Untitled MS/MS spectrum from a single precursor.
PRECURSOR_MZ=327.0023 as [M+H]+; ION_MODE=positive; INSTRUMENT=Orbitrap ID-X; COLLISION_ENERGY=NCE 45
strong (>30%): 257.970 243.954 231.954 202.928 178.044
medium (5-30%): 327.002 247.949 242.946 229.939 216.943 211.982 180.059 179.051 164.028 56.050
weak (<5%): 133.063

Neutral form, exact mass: 325.9949
The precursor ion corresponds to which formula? C10H12BrN6S+
Annotate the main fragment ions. 257.970 C8H9BrN3S+, 243.954 C7H7BrN3S+, 231.954 C6H7BrN3S+, 202.928 C5H4BrN2S+, 178.044 C8H8N3S+
Looking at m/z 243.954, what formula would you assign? C7H7BrN3S+
Interpret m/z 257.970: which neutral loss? C2H3N3
What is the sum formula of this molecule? C10H11BrN6S
Total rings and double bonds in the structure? 8
What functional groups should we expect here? thioether; pyrimidine; aryl bromide
Substance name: 5-bromo-2-(methylsulfanyl)-4-[3-(2H-1,2,3-triazol-2-yl)azetidin-1-yl]pyrimidine
Please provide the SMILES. C1C(n2nccn2)CN1c1nc(SC)ncc1Br
